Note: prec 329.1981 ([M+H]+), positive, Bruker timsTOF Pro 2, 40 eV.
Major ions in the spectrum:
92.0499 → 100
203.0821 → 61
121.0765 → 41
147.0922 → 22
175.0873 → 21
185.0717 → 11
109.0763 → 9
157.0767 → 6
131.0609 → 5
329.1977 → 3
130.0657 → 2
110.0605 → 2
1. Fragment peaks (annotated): 203.0821 C11H11N2O2+; 175.0873 C10H11N2O+; 147.0922 C9H11N2+; 121.0765 C7H9N2+; 92.0499 C6H6N+
2. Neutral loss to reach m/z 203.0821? C7H14N2
3. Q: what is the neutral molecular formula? C18H24N4O2
4. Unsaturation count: 9
5. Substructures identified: lactam, pyridine
6. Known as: 4-[3-(3,3-dimethylbutyl)-1,2,4-oxadiazol-5-yl]-1-[(pyridin-2-yl)methyl]pyrrolidin-2-one
7. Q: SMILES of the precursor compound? n1c(CCC(C)(C)C)noc1C1CC(=O)N(Cc2ccccn2)C1
